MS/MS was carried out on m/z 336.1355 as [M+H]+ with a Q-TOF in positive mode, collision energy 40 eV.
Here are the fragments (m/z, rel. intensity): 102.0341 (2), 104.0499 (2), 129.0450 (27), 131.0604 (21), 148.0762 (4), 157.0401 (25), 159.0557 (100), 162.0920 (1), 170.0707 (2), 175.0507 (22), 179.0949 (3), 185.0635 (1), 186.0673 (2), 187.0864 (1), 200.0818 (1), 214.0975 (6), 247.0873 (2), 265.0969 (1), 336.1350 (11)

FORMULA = C19H17N3O3
NAME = 3-[4-(1,6-naphthyridine-4-carbonyl)morpholin-2-yl]phenol
SMILES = C1COC(c2cccc(O)c2)CN1C(=O)c1ccnc2ccncc12
